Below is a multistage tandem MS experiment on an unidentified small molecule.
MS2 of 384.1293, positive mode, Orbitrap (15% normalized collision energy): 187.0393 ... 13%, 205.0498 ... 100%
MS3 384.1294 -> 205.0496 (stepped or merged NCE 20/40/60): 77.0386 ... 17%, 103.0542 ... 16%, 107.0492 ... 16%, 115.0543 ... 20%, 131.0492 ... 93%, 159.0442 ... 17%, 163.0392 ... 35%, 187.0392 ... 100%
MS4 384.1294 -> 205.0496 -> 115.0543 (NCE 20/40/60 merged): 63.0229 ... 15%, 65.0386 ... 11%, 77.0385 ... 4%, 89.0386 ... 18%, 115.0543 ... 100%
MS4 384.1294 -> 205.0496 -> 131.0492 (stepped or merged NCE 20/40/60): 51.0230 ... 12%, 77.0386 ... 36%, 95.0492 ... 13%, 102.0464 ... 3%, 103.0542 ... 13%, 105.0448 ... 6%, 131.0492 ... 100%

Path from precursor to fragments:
C17H22NO9+ -(C6H13NO5)-> C11H9O4+ -(C2H2O4)-> C9H7+
C17H22NO9+ -(C6H13NO5)-> C11H9O4+ -(C2H2O3)-> C9H7O+
Which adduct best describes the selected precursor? [M+NH4]+. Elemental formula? C17H18O9. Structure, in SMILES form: O=C(O)C=Cc1ccc2occc2c1OC1OC(CO)C(O)C(O)C1O.
